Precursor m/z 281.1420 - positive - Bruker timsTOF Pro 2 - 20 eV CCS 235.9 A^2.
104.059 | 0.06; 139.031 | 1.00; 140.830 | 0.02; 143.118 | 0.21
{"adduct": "[M+H]+", "neutral_mass": "280.1342", "formula": "C15H21ClN2O", "rdbe": "6", "smiles": "CCC(N)C(=O)N(C1CC1)C(C)c1ccc(Cl)cc1"}
